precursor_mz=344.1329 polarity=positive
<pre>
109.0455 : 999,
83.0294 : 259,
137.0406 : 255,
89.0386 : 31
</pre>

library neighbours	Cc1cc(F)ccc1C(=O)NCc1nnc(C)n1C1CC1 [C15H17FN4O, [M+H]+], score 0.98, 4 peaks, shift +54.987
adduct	[M+H]+
neutral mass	343.1254
formula	C16H22FNO4S
precursor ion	C16H23FNO4S+
groups	amide; benzene ring; aryl fluoride
smiles	CC(C(=O)NC(C)(C)C)S(=O)Cc1cc(F)cc2c1OCOC2
instrument	Bruker timsTOF Pro 2
collision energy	60 eV
ccs	171.4
